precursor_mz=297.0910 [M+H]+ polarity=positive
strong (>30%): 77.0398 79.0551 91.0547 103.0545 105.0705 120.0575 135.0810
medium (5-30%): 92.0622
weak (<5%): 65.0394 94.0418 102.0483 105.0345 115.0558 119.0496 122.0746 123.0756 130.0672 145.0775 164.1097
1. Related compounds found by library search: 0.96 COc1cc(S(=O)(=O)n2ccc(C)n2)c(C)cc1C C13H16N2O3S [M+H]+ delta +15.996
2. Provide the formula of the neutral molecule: C13H16N2O4S
3. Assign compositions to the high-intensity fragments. 135.0810 C9H11O+; 120.0575 C8H8O+; 119.0496 C8H7O+; 105.0705 C8H9+; 103.0545 C8H7+; 92.0622 C7H8+; 91.0547 C7H7+; 77.0398 C6H5+
4. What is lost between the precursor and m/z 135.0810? C4H6N2O3S
5. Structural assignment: O=S(=O)(Nc1cnoc1C)c1cc(C)cc(C)c1OC
6. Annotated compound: 2-methoxy-3,5-dimethyl-N-(5-methyl-1,2-oxazol-4-yl)benzene-1-sulfonamide
7. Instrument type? Bruker timsTOF Pro 2
8. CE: 40 eV
9. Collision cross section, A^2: 245.5
